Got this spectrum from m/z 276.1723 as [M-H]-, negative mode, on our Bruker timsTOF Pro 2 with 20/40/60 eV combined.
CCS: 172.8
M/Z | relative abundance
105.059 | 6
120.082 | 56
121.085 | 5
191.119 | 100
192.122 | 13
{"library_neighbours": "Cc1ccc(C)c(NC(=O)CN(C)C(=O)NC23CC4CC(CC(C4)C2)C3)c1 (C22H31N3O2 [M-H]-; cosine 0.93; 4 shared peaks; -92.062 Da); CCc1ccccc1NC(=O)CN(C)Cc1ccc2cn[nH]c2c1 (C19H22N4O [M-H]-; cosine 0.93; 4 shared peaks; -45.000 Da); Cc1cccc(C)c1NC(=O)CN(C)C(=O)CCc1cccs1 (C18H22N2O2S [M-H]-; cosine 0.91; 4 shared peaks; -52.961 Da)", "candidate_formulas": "C8H23N9S (-0.5 ppm), C15H23N3O2 (+2.0 ppm), C10H24ClN7 (+5.1 ppm); 7 CHNOPSFCl formulas within 10 ppm", "formula": "C15H23N3O2", "fragments": "191.119 C11H15N2O-; 120.082 C8H10N-; 105.059 C7H7N-", "smiles": "CCc1cccc(NC(=O)CN(C)CCC(=O)NC)c1"}
